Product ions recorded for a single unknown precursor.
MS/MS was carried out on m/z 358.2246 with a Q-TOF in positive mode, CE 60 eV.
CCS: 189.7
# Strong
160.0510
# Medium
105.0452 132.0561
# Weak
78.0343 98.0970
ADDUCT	[M+H]+
FORMULA	C19H27N5O2
GROUPS	amide; tertiary amine; piperidine; pyrazole; pyrimidine
SMILES	Cc1ccn2ncc(C(=O)NCC3CCN(C4CCOCC4)CC3)c2n1
